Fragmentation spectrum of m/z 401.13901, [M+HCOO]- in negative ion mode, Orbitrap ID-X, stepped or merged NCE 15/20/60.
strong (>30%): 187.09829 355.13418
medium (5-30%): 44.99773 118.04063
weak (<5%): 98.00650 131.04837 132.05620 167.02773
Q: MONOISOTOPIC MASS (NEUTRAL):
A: 356.1419
Q: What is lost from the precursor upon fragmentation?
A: CH2O2 (formic acid from the adduct) to 355.13418
Q: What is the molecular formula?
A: C17H20N6OS
Q: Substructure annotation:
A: nitrile; urea; pyridine; piperazine; thiazole
Q: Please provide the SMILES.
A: Cc1csc(C(C)NC(=O)N2CCN(c3ccc(C#N)cn3)CC2)n1
